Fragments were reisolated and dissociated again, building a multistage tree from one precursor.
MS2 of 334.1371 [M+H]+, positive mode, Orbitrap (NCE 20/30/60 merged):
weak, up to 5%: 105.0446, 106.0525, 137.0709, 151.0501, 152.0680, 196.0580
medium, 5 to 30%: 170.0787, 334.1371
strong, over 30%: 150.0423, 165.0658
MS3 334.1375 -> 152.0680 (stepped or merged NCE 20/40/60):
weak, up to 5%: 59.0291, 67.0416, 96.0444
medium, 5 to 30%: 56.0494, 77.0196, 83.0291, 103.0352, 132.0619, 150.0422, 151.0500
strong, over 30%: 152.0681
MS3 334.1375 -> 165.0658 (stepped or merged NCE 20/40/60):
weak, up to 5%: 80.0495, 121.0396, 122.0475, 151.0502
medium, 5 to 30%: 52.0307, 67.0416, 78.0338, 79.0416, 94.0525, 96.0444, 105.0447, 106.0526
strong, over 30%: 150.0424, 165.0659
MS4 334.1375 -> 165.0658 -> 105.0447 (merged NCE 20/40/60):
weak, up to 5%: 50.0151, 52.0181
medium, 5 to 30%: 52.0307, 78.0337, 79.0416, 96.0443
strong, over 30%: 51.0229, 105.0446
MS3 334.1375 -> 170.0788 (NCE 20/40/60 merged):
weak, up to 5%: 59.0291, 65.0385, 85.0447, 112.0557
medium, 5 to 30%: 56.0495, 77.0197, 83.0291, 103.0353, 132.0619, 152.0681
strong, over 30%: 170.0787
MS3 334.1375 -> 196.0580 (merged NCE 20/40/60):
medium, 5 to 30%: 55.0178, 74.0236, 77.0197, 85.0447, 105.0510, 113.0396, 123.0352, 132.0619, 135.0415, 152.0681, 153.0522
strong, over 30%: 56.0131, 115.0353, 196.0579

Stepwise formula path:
C14H19F3N3O3+ -(C8H10N2O3)-> C6H9F3N+
C14H19F3N3O3+ -(C6H10F3NO)-> C8H9N2O2+ -(C2H4O2)-> C6H5N2+
C14H19F3N3O3+ -(C8H8N2O2)-> C6H11F3NO+
C14H19F3N3O3+ -(C7H10N2O)-> C7H9F3NO2+
Chemical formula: C14H18F3N3O3. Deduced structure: COc1ncc(C)cc1NC(=O)N1CCC(O)(C(F)(F)F)CC1.
